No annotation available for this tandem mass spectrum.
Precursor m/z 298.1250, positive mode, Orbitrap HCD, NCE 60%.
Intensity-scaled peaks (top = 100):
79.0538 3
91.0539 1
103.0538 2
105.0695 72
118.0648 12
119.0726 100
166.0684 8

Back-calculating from [M+H-H2O]+, 298.1250 + 17.0033 yields a neutral mass of 315.1283 Da.
5 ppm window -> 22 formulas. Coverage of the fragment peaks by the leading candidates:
C15H19F2NO4 +0.2 ppm, 96%
C11H18FN7OS +1.7 ppm, 100%
C10H17N7O5 -2.6 ppm, 96%
C18H21NO2S -3.2 ppm, 100%
Tie-break: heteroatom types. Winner C18H21NO2S (-3.2 ppm, RDBE 9); runner-up C11H18FN7OS needs more element kinds.
Explained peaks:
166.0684 C9H12NS+, loss of C9H8O
119.0726 C8H9N+, loss of C10H11OS
118.0648 C8H8N+, loss of C10H12OS
105.0695 C8H9+, loss of C10H11NOS
Substructure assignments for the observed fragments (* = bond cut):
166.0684 *NCC(*)c1ccc(SC)cc1
105.0695 *Cc1cccc(C)c1
Final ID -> C(=O)(Cc1cccc(C)c1)NCC(O)c1ccc(SC)cc1 | C18H21NO2S
Heads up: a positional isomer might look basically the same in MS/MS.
